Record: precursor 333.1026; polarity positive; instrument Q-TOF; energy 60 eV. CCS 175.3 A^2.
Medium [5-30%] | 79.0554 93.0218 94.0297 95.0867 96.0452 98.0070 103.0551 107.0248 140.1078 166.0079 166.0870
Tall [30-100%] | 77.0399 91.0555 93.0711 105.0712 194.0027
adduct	[M+H]+
precursor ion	C15H17N4O3S+
formula	C15H16N4O3S
groups	alcohol; urea; pyrrolidine; furan
smiles	O=C(Nc1nnc(-c2ccco2)s1)N1CC2CC3CC2C1C3O
